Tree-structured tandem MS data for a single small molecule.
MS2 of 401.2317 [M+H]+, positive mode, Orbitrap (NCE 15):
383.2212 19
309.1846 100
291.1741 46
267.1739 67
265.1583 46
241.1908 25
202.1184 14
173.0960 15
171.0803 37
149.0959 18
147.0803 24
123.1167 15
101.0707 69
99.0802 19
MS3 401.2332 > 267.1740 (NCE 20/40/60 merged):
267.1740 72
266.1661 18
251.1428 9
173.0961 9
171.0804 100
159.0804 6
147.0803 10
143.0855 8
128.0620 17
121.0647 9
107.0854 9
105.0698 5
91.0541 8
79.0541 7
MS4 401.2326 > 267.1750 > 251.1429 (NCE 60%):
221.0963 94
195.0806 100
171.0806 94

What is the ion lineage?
C24H33O5+ -(C5H10O4)-> C19H23O+ -(CH4)-> C18H19O+
formula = C24H32O5
class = Steroids and steroid derivatives / Pregnane steroids
smiles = CCC(=O)OC1(C(C)=O)CCC2C3CCC4=CC(=O)C=CC4(C)C3C(O)CC21C
name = deprodone propionate
